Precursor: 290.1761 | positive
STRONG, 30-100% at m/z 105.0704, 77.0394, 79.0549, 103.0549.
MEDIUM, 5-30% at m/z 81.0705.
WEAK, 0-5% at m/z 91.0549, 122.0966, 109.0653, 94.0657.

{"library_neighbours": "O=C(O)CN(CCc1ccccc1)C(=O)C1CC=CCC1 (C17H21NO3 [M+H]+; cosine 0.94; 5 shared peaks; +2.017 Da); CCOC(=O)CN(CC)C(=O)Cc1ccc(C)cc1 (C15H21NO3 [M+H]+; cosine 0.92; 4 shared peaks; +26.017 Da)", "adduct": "[M+H]+", "neutral_mass": "289.1678", "candidate_formulas": "C10H23N7OS (+1.2 ppm), C17H23NO3 (+3.6 ppm), C12H24ClN5O (+6.5 ppm), C12H21F2N5O (-9.0 ppm); 12 CHNOPSFCl formulas within 10 ppm", "formula": "C17H23NO3", "fragments": "105.0704 C8H9+; 103.0549 C8H7+; 81.0705 C6H9+; 79.0549 C6H7+; 77.0394 C6H5+", "diagnostic_ions": "91.0549 = benzyl/tropylium, 77.0394 = phenyl", "groups": "carboxylic acid; amide; benzene ring", "smiles": "CC(c1ccccc1)N(C)C(=O)C1CCC(C(=O)O)CC1", "instrument": "Bruker timsTOF Pro 2", "collision_energy": "60 eV"}
